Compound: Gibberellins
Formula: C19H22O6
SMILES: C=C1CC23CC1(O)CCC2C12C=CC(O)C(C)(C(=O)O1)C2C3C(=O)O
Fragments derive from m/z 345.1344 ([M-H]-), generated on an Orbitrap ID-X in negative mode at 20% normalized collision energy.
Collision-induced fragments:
<pre>
345.1345: 100
283.1341: 8
257.1549: 8
239.1442: 73
221.1338: 14
143.0868: 31
83.0503: 8
71.0503: 7
</pre>
